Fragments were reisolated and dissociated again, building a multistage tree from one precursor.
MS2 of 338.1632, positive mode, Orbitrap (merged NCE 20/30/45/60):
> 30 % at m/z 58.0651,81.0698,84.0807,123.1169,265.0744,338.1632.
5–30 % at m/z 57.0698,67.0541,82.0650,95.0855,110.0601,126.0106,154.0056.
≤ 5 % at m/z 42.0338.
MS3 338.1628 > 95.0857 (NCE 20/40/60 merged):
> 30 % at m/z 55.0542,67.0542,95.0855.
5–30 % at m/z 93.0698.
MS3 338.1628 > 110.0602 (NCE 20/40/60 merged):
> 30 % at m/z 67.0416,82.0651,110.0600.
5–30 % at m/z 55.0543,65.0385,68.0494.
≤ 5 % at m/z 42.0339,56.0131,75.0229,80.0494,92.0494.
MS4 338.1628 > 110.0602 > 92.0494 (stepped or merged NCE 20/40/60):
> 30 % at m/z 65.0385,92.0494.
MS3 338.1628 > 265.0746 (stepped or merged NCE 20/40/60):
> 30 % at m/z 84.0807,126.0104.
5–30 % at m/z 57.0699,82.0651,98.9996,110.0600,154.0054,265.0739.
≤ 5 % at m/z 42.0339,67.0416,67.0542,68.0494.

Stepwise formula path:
C17H25ClN3O2+ -(C10H14ClN3O2)-> C7H11+
C17H25ClN3O2+ -(C11H17ClN2O)-> C6H8NO+ -(H2O)-> C6H6N+
C17H25ClN3O2+ -(C4H11N)-> C13H14ClN2O2+
1. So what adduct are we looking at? [M+H]+
2. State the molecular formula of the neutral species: C17H24ClN3O2
3. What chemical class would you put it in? Amino acids, peptides, and analogues
4. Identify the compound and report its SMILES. CC1(C)CC(NC(=O)C(=O)Nc2ccc(Cl)cc2)CC(C)(C)N1
